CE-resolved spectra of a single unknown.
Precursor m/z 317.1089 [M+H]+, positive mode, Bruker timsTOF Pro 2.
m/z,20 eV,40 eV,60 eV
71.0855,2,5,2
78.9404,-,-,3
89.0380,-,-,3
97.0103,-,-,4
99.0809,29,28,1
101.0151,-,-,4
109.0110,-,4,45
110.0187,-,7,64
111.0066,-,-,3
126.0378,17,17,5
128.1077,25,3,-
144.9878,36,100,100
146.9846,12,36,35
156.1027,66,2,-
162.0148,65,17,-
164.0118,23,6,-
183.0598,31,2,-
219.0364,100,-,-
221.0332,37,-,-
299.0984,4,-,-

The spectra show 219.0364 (C8H12ClN2OS+) as the strongest signal at low energy, with 144.9878 (C6H6ClS+) taking its place at high energy.
FRAGMENTS: 219.0364 C8H12ClN2OS+, 162.0148 C6H9ClNS+, 156.1027 C8H14NO2+, 144.9878 C6H6ClS+, 128.1077 C7H14NO+, 126.0378 C6H8NS+, 110.0187 C6H6S+, 109.0110 C6H5S+
FORMULA: C14H21ClN2O2S
NAME: N-({[2-(5-chlorothiophen-2-yl)ethyl]carbamoyl}methyl)-3,3-dimethylbutanamide
SMILES: CC(C)(C)CC(=O)NCC(=O)NCCc1ccc(Cl)s1
